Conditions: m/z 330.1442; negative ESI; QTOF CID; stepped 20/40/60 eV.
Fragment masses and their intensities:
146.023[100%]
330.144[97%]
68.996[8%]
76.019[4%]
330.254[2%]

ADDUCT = [M-H]-
CANDIDATE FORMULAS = C12H21F4N3O3 (-1.3 ppm), C15H20F3N3O2 (+2.2 ppm), C13H17N9O2 (+2.9 ppm), C17H27ClFNS (-6.6 ppm), C12H21N5O6 (+6.9 ppm); 43 CHNOPSFCl formulas within 10 ppm
FORMULA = C15H20F3N3O2
FRAGMENTS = 146.023 C6H3F3N-; 76.019 C5H2N-; 68.996 CF3-
SMILES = C1CN(C(C)(C)CNC(=O)c2ccc(C(F)(F)F)nc2)CCO1
